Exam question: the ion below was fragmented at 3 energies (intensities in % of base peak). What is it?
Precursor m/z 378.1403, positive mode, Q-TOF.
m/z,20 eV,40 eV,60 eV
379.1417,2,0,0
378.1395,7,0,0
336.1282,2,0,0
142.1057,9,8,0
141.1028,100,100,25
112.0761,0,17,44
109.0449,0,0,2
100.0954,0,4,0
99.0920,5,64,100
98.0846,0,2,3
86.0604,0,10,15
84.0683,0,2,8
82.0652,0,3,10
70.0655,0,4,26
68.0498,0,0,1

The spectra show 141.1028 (C7H13N2O+) as the strongest signal at low energy, with 99.0920 (C5H11N2+) taking its place at high energy.
Adduct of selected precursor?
[M+H]+
Top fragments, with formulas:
141.1028 C7H13N2O+; 112.0761 C6H10NO+; 99.0920 C5H11N2+; 86.0604 C4H8NO+; 82.0652 C5H8N+; 70.0655 C4H8N+
What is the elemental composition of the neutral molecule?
C17H20FN5O2S
Structure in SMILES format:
CC(=O)N1CCN(Cc2nnc(C(=O)NCc3ccc(F)cc3)s2)CC1
